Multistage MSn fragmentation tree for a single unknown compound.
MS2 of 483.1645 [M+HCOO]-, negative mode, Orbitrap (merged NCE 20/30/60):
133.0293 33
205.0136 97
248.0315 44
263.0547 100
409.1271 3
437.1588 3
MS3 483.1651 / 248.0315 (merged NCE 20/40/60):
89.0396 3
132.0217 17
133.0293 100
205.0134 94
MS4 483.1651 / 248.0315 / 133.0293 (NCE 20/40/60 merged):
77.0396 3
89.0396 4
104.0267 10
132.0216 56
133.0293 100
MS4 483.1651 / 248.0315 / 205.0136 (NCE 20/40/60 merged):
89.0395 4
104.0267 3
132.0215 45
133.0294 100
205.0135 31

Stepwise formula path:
C26H27O9-, minus C14H19O3 gives C12H8O6-, minus C4H3O4 gives C8H5O2-
C26H27O9-, minus C14H19O3 gives C12H8O6-, minus C2H3O gives C10H5O5-
formula: C25H26O7
class: Fatty Acyls / Fatty acid esters
smiles: COC(=O)C1(Cc2ccc(O)c(CC=C(C)C)c2)OC(=O)C(OC)=C1c1ccc(O)cc1
name: 2-O-methylbutyrolactone I
main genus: Aspergillus
